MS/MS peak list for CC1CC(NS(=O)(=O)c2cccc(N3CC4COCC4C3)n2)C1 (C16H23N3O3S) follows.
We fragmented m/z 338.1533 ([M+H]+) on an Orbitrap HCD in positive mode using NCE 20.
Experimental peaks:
m/e:
338.153, 270.091, 206.129, 189.102, 121.076, 69.070
Intensity:
100, 68, 7, 16, 2, 14
annotation:
C16H24N3O3S+, C11H16N3O3S+, -, C11H13N2O+, C7H9N2+, C5H9+
